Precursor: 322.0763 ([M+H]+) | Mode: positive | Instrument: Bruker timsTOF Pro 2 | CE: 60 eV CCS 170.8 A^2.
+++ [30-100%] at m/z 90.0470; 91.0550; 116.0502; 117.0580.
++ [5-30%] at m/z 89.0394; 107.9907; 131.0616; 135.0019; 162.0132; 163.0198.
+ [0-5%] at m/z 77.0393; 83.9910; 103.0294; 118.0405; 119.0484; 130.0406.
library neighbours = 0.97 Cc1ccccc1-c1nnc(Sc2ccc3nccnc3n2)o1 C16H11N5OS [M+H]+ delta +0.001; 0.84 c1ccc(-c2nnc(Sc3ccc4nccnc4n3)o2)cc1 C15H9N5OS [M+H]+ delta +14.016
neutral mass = 321.0684
candidate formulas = C10H10F3N5O4 (+1.7 ppm), C16H11N5OS (+1.8 ppm), C9H14F3NO8 (+5.8 ppm), C15H15NO5S (+6.0 ppm); 70 CHNOPSFCl formulas within 10 ppm
formula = C16H11N5OS
groups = benzene ring; pyridine
smiles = c1cc(C)ccc1-c1nnc(Sc2ccc3nccnc3n2)o1
name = 2-(4-methylphenyl)-5-{pyrido[2,3-b]pyrazin-6-ylsulfanyl}-1,3,4-oxadiazole
